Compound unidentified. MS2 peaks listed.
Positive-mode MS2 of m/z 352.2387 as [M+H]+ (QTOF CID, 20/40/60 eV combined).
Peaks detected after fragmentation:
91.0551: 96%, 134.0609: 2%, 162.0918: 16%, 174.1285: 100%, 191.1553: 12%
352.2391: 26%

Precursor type [M+H]+; M(neutral) = 352.2387 - 1.0073 = 351.2314 Da.
18 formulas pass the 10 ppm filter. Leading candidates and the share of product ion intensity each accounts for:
C22H29N3O +1.0 ppm, 100%
C19H30FN3O2 -2.2 ppm, 100%
C20H34NO2P -3.7 ppm, 95%
C21H34ClNO -4.2 ppm, 95%
C19H33N3OS -8.6 ppm, 100%
Candidate C22H29N3O preferred (+1.0 ppm, RDBE 10); candidates such as C19H30FN3O2 achieve the same coverage only with more heteroatom kinds.
Key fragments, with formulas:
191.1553 C12H19N2+, loss of C10H11NO
174.1285 C12H16N+, loss of C10H14N2O
162.0918 C10H12NO+, loss of C12H18N2
91.0551 C7H7+, loss of C15H23N3O; benzyl/tropylium
Fragment-to-structure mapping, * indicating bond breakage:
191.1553 *NC1CCCN(Cc2ccccc2)C1
174.1285 *C1CCCN(Cc2ccccc2)C1
162.0918 *C1CCCOC1c1ccncc1
91.0551 *Cc1ccccc1
Output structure c1ccc(CN2CCCC(NC3CCCOC3c3ccncc3)C2)cc1, formula C22H29N3O.
